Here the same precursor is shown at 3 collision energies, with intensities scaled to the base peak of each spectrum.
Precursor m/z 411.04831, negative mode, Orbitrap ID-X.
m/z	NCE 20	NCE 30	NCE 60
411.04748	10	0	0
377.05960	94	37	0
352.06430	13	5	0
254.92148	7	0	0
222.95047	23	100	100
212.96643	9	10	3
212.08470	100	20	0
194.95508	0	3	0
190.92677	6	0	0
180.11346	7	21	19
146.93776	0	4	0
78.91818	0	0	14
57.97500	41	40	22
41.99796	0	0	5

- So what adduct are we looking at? [M-H]-
- Proposed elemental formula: C16H21BrN4O2S
- Top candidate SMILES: O=C(CCN1CCCCC1)NNC(=S)NC(=O)c1ccc(Br)cc1
